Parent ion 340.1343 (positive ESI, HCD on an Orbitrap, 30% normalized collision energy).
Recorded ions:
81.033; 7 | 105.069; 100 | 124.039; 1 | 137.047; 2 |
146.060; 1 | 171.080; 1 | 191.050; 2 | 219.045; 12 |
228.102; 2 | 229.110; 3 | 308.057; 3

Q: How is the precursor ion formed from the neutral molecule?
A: [M+H]+
Q: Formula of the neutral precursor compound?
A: C20H18FNO3
Q: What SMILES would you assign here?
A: Cc1ccc(CNC(=O)c2ccc(COc3ccc(F)cc3)o2)cc1
